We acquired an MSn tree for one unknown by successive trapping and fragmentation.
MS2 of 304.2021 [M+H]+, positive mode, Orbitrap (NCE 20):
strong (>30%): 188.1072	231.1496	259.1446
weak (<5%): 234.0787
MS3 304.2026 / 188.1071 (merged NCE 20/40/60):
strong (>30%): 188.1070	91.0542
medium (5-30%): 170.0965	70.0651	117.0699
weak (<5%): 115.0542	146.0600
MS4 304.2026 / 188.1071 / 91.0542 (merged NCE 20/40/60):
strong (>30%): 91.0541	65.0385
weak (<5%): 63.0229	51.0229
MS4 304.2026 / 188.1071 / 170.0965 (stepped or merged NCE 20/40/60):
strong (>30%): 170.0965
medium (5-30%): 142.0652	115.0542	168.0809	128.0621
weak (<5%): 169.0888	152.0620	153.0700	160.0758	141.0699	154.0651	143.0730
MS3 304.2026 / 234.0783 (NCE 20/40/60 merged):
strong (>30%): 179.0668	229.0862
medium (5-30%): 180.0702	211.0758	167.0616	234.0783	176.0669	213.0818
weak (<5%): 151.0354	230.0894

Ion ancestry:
C17H26N3O2+, minus C5H12N2O gives C12H14NO+, minus C5H7NO gives C7H7+
C17H26N3O2+, minus C5H12N2O gives C12H14NO+, minus H2O gives C12H12N+
Q: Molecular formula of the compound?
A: C17H25N3O2
Q: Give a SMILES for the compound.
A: N(C)(C)C(=O)C(C)NC(=O)N1CCCC1Cc1ccccc1
